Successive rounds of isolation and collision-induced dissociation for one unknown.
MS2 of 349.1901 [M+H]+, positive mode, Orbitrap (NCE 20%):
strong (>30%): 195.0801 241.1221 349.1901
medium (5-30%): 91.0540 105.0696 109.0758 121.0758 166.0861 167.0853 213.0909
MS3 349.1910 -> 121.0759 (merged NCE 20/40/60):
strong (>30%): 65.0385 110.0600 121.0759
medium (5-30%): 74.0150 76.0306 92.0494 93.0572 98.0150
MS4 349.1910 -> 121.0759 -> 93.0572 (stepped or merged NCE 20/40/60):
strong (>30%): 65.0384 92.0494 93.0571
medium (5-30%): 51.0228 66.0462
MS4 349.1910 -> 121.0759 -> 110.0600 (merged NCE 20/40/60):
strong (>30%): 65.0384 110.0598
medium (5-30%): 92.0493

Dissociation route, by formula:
C22H25N2O2+ -(C15H16O2)-> C7H9N2+ -(CH2N)-> C6H7N+
FORMULA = C22H24N2O2
NAME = 1-[2-(benzyloxy)-3-ethoxyphenyl]-N-(pyridin-2-ylmethyl)methanamine
SMILES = CCOc1cccc(CNCc2ccccn2)c1OCc1ccccc1
